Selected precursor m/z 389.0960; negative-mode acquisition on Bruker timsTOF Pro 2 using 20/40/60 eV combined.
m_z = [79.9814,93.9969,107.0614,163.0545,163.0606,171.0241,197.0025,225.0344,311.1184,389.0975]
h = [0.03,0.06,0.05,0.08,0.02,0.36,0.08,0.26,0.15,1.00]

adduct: [M-H]-
formula: C14H22N4O5S2
smiles: CS(=O)(=O)N1CCN(CCC(=O)Nc2cccc(S(N)(=O)=O)c2)CC1
